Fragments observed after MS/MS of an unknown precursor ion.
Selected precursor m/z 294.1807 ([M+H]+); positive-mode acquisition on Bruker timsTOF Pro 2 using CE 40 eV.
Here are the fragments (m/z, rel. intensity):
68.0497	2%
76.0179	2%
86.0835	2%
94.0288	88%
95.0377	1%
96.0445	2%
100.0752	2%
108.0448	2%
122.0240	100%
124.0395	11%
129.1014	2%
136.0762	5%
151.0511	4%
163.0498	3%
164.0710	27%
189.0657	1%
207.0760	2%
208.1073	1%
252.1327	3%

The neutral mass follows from [M+H]+ as 294.1807 - 1.0073 = 293.1734 Da.
13 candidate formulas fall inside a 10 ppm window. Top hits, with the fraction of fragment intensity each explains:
C10H24ClN7O +1.2 ppm, 61%
C15H23N3O3 -1.8 ppm, 98%
C11H19N9O +7.4 ppm, 55%
Selected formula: C15H23N3O3 (error -1.8 ppm, RDBE 6).
My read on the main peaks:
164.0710 C9H10NO2+, loss of C6H14N2O
163.0498 C8H7N2O2+, loss of C7H17NO
151.0511 C7H7N2O2+, loss of C8H17NO
136.0762 C8H10NO+, loss of C7H14N2O2
124.0395 C6H6NO2+, loss of C9H18N2O
122.0240 C6H4NO2+, loss of C9H20N2O
94.0288 C5H4NO+, loss of C10H20N2O2
Answer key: (3S,4S)-4-(dimethylamino)-1-[5-(propan-2-yloxy)pyridine-3-carbonyl]pyrrolidin-3-ol (C15H23N3O3); SMILES c1(OC(C)C)cncc(C(=O)N2CC(O)C(N(C)C)C2)c1
